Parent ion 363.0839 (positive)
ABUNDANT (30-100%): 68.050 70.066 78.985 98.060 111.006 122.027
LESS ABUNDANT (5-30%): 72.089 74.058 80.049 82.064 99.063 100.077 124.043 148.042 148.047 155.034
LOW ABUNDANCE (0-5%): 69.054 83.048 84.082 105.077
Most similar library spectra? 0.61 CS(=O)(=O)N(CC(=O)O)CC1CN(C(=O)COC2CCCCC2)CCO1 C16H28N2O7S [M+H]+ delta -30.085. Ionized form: [M+H]+. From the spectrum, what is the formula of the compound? C11H17F3N2O6S. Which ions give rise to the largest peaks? 122.027 C3H8NO2S+, 111.006 C3H2F3O+, 98.060 C5H8NO+. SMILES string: CS(=O)(=O)N(CC(=O)O)CC1CN(C(=O)CC(F)(F)F)CCO1. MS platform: Bruker timsTOF Pro 2. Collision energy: 60 eV. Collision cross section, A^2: 166.0.
